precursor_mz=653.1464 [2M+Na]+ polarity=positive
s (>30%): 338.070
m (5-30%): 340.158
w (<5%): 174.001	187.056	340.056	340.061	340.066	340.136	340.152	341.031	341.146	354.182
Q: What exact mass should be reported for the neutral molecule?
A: 315.0790
Q: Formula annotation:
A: C14H13N5O2S
Q: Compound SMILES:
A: O=C(NCc1nnc2n1CCC2)c1cc(-c2cccs2)on1
Q: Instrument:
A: Bruker timsTOF Pro 2
Q: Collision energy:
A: 40 eV
Q: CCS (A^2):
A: 241.2
